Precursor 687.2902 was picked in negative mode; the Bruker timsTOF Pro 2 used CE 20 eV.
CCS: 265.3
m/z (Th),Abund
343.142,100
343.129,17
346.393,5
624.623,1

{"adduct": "[2M-H]-", "formula": "C17H20N4O4"}
